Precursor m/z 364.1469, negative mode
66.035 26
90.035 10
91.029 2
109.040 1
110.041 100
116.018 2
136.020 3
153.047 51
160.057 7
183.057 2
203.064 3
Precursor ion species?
[M-H]-
Which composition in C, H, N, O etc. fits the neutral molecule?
C21H20FN3O2
Proposed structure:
CC(Cc1ccccc1)n1cccc1C(=O)Nc1ccc(F)c(C(N)=O)c1
Which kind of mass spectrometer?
Bruker timsTOF Pro 2
Energy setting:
60 eV
Collision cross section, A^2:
189.8
